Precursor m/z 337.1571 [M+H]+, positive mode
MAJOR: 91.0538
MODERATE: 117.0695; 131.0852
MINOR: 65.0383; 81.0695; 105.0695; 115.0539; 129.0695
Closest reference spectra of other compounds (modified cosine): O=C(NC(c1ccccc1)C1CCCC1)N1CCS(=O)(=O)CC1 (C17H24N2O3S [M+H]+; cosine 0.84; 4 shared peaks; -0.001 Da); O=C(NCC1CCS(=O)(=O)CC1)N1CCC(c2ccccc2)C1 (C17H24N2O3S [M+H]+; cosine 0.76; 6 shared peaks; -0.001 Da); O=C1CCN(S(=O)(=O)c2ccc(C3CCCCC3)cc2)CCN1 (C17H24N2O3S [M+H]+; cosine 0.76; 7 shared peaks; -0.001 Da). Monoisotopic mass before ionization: 336.1508. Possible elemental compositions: C17H24N2O3S (-2.8 ppm), C11H23F3N2O6 (-3.0 ppm), C15H18F2N6O (-3.5 ppm); 27 CHNOPSFCl formulas within 5 ppm. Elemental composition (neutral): C17H24N2O3S. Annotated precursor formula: C17H25N2O3S+. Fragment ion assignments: 131.0852 C10H11+, 129.0695 C10H9+, 117.0695 C9H9+, 91.0538 C7H7+. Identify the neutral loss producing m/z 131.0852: C7H14N2O3S. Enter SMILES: O=C(NC1CCS(=O)(=O)C1)N1CCC(Cc2ccccc2)CC1. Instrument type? Orbitrap ID-X. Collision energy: NCE 60.
